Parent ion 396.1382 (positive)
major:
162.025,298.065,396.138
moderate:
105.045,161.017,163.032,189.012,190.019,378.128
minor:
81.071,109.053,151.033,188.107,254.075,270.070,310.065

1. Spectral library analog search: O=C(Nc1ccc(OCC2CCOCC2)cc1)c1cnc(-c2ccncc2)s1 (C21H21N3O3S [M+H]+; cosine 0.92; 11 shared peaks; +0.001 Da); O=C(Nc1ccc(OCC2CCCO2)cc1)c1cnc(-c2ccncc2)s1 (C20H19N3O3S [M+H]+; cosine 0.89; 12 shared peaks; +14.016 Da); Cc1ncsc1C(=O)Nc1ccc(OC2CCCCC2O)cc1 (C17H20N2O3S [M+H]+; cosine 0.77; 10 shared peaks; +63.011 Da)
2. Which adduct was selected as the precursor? [M+H]+
3. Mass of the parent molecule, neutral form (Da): 395.1304
4. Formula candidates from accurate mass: C14H26F4NO3PS (+0.5 ppm), C21H21N3O3S (+1.4 ppm), C19H26NO4PS (-2.8 ppm); 138 CHNOPSFCl formulas within 10 ppm
5. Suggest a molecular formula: C21H21N3O3S
6. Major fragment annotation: 298.065 C15H12N3O2S+, 189.012 C9H5N2OS+, 162.025 C8H6N2S+
7. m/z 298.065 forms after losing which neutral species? C6H10O
8. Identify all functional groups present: amide, alcohol, benzene ring, pyridine, thiazole
9. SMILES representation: O=C(Nc1ccc(OC2CCCCC2O)cc1)c1cnc(-c2ccncc2)s1
10. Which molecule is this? N-{4-[(2-hydroxycyclohexyl)oxy]phenyl}-2-(pyridin-4-yl)-1,3-thiazole-5-carboxamide
11. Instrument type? Bruker timsTOF Pro 2
12. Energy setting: 40 eV
13. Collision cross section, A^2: 207.5
